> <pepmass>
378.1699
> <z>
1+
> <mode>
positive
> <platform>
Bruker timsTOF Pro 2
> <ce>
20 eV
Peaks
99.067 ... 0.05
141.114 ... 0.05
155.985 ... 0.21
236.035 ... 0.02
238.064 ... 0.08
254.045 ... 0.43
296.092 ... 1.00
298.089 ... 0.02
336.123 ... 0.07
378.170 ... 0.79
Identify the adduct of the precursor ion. [M+H]+
Molecular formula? C18H24ClN5O2
Putative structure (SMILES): CC(C)n1cnnc1CNC(=O)c1cnc(OC2CCCCC2)c(Cl)c1
Identify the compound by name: 5-chloro-6-(cyclohexyloxy)-N-{[4-(propan-2-yl)-4H-1,2,4-triazol-3-yl]methyl}pyridine-3-carboxamide
